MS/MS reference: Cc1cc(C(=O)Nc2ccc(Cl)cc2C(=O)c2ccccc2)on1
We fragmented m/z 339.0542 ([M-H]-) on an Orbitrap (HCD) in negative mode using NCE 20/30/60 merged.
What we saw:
{41.0030=0.36|144.0454=0.09|145.0292=0.03|192.0453=0.02|228.0222=0.23|230.0376=0.02|254.0375=0.90|339.0533=1.00}
